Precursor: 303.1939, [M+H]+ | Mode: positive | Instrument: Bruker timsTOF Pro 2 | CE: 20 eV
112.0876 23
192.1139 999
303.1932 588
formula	C15H22N6O
precursor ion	C15H23N6O+
fragments	192.1139 C10H14N3O+
smiles	CCn1c(C)nnc1CN1CCC(c2nc(C3CC3)no2)C1
